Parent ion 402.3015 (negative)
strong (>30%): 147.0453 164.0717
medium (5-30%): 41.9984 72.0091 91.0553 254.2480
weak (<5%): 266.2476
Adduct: [M-H]-
Candidate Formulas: C25H41NO3 (+0.3 ppm), C18H41N7OS (-1.4 ppm), C20H42ClN5O (+2.4 ppm), C22H42FNO4 (-2.5 ppm), C19H42N5O2P (+2.9 ppm); 7 CHNOPSFCl formulas within 5 ppm
Formula: C25H41NO3
Fragments: 254.2480 C16H32NO-, 164.0717 C9H10NO2-, 147.0453 C9H7O2-, 91.0553 C7H7-, 72.0091 C2H2NO2-, 41.9984 CNO-
Diagnostic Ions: 41.9984 = cyanate
Smiles: CC(C)CCCCCCCCCCCCC(=O)NC(Cc1ccccc1)C(=O)O
Instrument: Orbitrap ID-X
Collision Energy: 45% (normalized)
